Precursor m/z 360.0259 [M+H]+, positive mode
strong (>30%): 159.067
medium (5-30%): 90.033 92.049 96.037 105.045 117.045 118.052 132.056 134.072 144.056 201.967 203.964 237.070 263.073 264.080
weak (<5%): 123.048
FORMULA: C15H11BrFN5
PRECURSOR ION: C15H12BrFN5+
FRAGMENTS: 159.067 C8H7N4+, 144.056 C8H6N3+, 117.045 C7H5N2+
RDBE: 12
SMILES: c12nc3ccccc3n1C(c1ccc(Br)cc1F)NC(N)=N2
NAME: 13-(4-bromo-2-fluorophenyl)-1,8,10,12-tetraazatricyclo[7.4.0.0,2,7]trideca-2,4,6,8,10-pentaen-11-amine
INSTRUMENT: Bruker timsTOF Pro 2
COLLISION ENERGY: 60 eV
CCS: 169.9
